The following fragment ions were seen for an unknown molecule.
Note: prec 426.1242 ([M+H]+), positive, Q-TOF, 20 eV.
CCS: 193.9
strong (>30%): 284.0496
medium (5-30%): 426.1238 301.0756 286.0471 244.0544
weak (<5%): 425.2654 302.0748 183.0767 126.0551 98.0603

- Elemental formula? C20H19N5O4S
- Inferred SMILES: O=C(CSc1nnc(-c2ccco2)n1-c1ccccc1)NC(=O)CN1CCCC1=O
